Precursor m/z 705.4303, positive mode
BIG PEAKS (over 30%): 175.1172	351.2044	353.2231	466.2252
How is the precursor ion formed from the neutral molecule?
[2M+H]+
Formula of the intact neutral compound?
C18H24N8
Write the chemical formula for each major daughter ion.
351.2044 C18H23N8+
Unsaturation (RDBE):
11
Instrument:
Bruker timsTOF Pro 2
Energy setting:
20 eV
Collision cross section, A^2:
249.0
